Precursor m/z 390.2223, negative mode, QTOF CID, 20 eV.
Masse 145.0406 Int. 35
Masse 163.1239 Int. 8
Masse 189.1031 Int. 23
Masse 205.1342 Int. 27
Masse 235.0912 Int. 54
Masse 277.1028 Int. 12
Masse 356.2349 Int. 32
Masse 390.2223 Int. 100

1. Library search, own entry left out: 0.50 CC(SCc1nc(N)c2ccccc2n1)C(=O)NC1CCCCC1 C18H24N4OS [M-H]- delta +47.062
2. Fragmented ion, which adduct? [M-H]-
3. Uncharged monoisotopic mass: 391.2293
4. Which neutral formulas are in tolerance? C21H33N3O2S (+0.6 ppm), C22H34NO3P (+5.0 ppm), C17H29N9S (+7.4 ppm), C18H37N3O2S2 (-8.0 ppm), C18H29N7O3 (-9.2 ppm); 47 CHNOPSFCl formulas within 10 ppm
5. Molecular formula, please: C21H33N3O2S
6. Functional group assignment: amide, aniline nitrogen, thioether, benzene ring
7. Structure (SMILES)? CC(C)(C)Nc1ccccc1NC(=O)CSCC(=O)N(C)C1CCCCC1
